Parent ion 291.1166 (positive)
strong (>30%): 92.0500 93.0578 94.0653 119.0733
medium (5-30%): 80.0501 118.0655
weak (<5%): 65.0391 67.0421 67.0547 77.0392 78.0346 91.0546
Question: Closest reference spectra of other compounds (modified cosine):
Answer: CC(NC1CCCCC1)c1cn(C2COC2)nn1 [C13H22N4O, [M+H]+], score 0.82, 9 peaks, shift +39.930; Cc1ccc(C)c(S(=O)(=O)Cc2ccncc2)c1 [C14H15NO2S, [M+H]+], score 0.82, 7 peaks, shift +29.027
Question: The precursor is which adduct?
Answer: [M+H]+
Question: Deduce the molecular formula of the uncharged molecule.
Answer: C15H18N2O2S
Question: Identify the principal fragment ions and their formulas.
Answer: 119.0733 C8H9N+, 94.0653 C6H8N+, 93.0578 C6H7N+
Question: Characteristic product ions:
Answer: 77.0392 = phenyl
Question: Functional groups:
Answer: sulfone; aniline nitrogen; benzene ring; pyridine
Question: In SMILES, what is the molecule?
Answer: CCS(=O)(=O)c1ccc(N(C)Cc2cccnc2)cc1
Question: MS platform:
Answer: Bruker timsTOF Pro 2
Question: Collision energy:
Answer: 60 eV
Question: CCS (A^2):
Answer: 166.8
